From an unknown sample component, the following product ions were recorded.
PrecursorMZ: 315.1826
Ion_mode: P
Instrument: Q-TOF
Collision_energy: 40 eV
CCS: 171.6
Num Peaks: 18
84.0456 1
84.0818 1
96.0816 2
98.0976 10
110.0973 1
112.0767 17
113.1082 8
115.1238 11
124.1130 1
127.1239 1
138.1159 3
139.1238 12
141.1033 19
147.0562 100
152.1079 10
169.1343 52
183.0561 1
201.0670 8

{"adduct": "[M+H]+", "neutral_mass": "314.1743", "precursor_ion": "C17H23N4O2+", "fragments": "169.1343 C9H17N2O+, 152.1079 C9H14NO+, 147.0562 C8H7N2O+, 141.1033 C7H13N2O+, 139.1238 C8H15N2+, 115.1238 C6H15N2+, 112.0767 C6H10NO+, 98.0976 C6H12N+", "formula": "C17H22N4O2", "rdbe": "9", "groups": "amide; secondary amine; benzene ring; piperazine; pyrimidine", "smiles": "c1nc2ccccc2c(=O)n1CCC(=O)N1CC(C)NC(C)C1"}
